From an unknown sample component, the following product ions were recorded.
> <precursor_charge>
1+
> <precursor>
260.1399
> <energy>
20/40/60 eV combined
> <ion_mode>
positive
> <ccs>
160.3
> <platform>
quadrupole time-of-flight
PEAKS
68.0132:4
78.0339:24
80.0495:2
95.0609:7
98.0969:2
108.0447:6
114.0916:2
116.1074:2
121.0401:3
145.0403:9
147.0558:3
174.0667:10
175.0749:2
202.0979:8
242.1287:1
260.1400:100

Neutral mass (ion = [M+H]+): 260.1399 - 1.0073 = 259.1326 Da.
Considering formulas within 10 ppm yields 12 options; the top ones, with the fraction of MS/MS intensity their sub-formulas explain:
C14H17N3O2 +2.1 ppm, 98%
C11H18FN3O3 -2.3 ppm, 56%
C9H18ClN7 +5.4 ppm, 53%
C7H14FN9O +8.1 ppm, 100%
Tied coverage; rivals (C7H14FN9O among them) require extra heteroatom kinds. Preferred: C14H17N3O2, +2.1 ppm, RDBE 8.
Annotated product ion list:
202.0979 C11H12N3O+, loss of C3H6O
174.0667 C9H8N3O+, loss of C5H10O
147.0558 C8H7N2O+, loss of C6H11NO
145.0403 C8H5N2O+, loss of C6H13NO
78.0339 C5H4N+, loss of C9H14N2O2
The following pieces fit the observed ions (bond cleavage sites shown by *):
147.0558 *c1cc(=O)n2ccccc2n1
145.0403 *c1cc(=O)n2ccccc2n1
Hit: 2-(2,6-dimethylmorpholin-4-yl)-4H-pyrido[1,2-a]pyrimidin-4-one, C14H17N3O2, CC1CN(c2cc(=O)n3ccccc3n2)CC(C)O1
